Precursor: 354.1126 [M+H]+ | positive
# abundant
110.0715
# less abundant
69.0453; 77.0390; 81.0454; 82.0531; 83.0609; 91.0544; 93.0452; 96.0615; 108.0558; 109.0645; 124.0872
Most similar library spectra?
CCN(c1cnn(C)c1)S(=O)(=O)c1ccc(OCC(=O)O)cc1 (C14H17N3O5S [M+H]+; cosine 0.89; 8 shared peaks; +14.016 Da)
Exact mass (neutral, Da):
353.1045
Top-ranked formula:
C15H19N3O5S
The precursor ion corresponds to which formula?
C15H20N3O5S+
Which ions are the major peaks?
124.0872 C6H10N3+, 110.0715 C5H8N3+, 83.0609 C4H7N2+, 77.0390 C6H5+, 69.0453 C3H5N2+
Are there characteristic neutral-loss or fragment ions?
91.0544 = benzyl/tropylium; 77.0390 = phenyl
Putative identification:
2-{5-[ethyl(1-methyl-1H-pyrazol-4-yl)sulfamoyl]-2-methoxyphenyl}acetic acid
Any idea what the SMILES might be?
CCN(c1cnn(C)c1)S(=O)(=O)c1ccc(OC)c(CC(=O)O)c1
Instrument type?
Bruker timsTOF Pro 2
Which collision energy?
60 eV
CCS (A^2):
175.7
